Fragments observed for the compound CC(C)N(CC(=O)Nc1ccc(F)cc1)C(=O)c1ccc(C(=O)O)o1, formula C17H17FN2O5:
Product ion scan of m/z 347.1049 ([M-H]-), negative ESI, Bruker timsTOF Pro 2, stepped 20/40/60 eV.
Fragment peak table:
m/e = 110.041 140.072 166.087 192.034 235.089 261.068 303.115 347.105
norm. int. = 0.11 0.03 0.10 0.44 0.30 0.05 1.00 0.04
assignment = [C6H5FN-] [C7H10NO2-] [C9H12NO2-] [C9H5FN2O2-] [C12H12FN2O2-] [C13H10FN2O3-] [C16H16FN2O3-] [C17H16FN2O5-]
